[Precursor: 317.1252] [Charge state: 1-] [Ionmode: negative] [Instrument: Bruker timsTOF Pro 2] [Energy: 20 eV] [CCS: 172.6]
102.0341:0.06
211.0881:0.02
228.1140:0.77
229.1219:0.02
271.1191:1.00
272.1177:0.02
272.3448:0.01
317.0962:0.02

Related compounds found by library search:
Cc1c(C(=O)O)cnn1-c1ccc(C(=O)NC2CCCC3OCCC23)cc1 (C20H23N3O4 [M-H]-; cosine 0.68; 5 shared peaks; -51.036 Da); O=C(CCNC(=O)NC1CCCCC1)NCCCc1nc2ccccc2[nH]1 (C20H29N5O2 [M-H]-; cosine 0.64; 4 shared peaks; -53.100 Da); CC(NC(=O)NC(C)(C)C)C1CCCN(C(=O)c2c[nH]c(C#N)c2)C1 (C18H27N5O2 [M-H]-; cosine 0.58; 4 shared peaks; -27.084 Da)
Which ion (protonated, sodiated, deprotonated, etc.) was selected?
[M+HCOO]-
Which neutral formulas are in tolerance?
C11H20ClF3N2 (+1.1 ppm), C14H16N4O2 (-1.2 ppm), C9H16F4N4O (+3.6 ppm), C13H20O6 (+3.7 ppm), C12H21N2O3P (-7.3 ppm); 21 CHNOPSFCl formulas within 10 ppm
Which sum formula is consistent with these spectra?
C14H16N4O2
Which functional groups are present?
amide; primary amine; benzene ring; pyrrolidine
SMILES:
C1CC(CN)N(C(=O)c2ccc(-c3ncon3)cc2)C1
